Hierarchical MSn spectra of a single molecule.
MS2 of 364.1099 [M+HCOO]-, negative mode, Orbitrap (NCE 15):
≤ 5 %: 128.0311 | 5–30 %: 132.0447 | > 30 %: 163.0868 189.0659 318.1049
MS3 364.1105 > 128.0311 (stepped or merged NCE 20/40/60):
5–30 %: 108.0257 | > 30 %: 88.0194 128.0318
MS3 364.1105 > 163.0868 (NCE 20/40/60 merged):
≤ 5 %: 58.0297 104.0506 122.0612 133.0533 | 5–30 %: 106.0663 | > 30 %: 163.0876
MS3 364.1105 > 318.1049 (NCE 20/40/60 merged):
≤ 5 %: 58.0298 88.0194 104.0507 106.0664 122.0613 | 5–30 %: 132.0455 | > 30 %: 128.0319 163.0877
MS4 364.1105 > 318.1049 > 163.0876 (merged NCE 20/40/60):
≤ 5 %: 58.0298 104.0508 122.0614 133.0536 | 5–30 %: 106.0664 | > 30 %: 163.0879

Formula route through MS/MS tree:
C17H16F2N3O4- -(C11H12N2O4)-> C6H4F2N-
C17H16F2N3O4- -(C8H5F2NO3)-> C9H11N2O-
C17H16F2N3O4- -(CH2O2)-> C16H14F2N3O2- -(C7H3F2NO)-> C9H11N2O-
Formula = C16H15F2N3O2
Smiles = CNC(=O)Cc1ccc(NC(=O)Nc2c(F)cccc2F)cc1
